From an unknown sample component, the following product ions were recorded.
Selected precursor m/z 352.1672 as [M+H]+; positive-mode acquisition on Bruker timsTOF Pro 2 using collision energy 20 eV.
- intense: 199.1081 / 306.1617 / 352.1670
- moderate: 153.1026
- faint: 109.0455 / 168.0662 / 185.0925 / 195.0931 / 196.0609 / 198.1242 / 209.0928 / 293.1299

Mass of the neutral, [M+H]+ basis: 352.1672 - 1.0073 = 351.1599 Da
Formula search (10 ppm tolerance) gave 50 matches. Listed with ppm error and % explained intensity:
C10H22FN9O2S -0.6 ppm, 100%
C17H22FN3O4 +1.4 ppm, 100%
C18H18FN7 -2.4 ppm, 99%
Candidate C17H22FN3O4 preferred (+1.4 ppm, RDBE 8); candidates such as C10H22FN9O2S achieve the same coverage only with more heteroatom kinds.
Here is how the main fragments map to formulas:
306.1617 C16H21FN3O2+, loss of formic acid (or H2O + CO) (CH2O2)
293.1299 C15H18FN2O3+, loss of C2H5NO
199.1081 C9H15N2O3+, loss of C8H8FNO
153.1026 C8H13N2O+, loss of C9H10FNO3
Candidate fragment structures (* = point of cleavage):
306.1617 *C1CCC(C(=O)NC)CN1CC(=O)NCc1ccc(F)cc1
293.1299 *C1CCC(C(=O)O)N(CC(=O)NCc2ccc(F)cc2)C1
199.1081 *CN1CC(C(=O)NC)CCC1C(=O)O
153.1026 *CN1CC(C(=O)NC)CCC1*
Verdict: CNC(=O)C1CCC(C(=O)O)N(CC(=O)NCc2ccc(F)cc2)C1 (formula C17H22FN3O4).
